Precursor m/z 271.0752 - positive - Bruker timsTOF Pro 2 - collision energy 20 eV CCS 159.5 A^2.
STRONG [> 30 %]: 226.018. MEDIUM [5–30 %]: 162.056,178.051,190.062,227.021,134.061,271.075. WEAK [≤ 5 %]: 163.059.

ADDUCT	[M+H]+
NEUTRAL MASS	270.0674
CANDIDATE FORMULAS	C11H14N2O4S (+1.8 ppm), C13H16Cl2N2 (-4.2 ppm), C10H17F2O2PS (+9.0 ppm), C15H6N6 (+9.4 ppm); 39 CHNOPSFCl formulas within 10 ppm
FORMULA	C11H14N2O4S
PRECURSOR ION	C11H15N2O4S+
FRAGMENTS	226.018 C9H8NO4S+, 162.056 C9H8NO2+, 134.061 C8H8NO+
SMILES	CN(C)S(=O)(=O)c1ccc(N2CCOC2=O)cc1
